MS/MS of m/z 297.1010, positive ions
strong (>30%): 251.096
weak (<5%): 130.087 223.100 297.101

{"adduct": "[M+H]+", "formula": "C14H17ClN2O3", "fragments": "251.096 C13H16ClN2O+", "groups": "carboxylic acid; lactam; tertiary amine; benzene ring; aryl chloride", "smiles": "CC(C(=O)O)N(C)C1CCN(c2ccccc2Cl)C1=O", "name": "2-{[1-(2-chlorophenyl)-2-oxopyrrolidin-3-yl](methyl)amino}propanoic acid", "instrument": "Bruker timsTOF Pro 2", "collision_energy": "20 eV", "ccs": "165.2"}
